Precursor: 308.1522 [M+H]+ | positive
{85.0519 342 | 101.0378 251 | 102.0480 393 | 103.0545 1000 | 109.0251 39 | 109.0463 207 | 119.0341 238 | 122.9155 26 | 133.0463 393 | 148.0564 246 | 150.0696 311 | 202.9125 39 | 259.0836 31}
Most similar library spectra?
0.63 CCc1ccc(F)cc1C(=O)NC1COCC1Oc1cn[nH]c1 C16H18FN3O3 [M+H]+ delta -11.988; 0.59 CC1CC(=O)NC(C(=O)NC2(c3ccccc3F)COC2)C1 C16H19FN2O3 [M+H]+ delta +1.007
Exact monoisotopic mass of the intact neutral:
307.1445
Formula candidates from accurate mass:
C14H18FN5O2 (+1.5 ppm), C11H22ClF4N3 (+3.5 ppm), C9H19ClFN9 (+4.3 ppm), C14H21N5OS (-5.7 ppm), C11H22FN5O2S (-9.4 ppm); 23 CHNOPSFCl formulas within 10 ppm
Elemental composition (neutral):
C14H18FN5O2
Major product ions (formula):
133.0463 C9H6F+; 103.0545 C8H7+; 85.0519 C2H5N4+
Which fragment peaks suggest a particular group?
109.0463 = fluorobenzyl
DBE:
8
Suggested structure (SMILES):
Cc1nnnn1C(Cc1ccc(F)cc1)C(=O)NCCCO
Instrument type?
Bruker timsTOF Pro 2
Collision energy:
60 eV
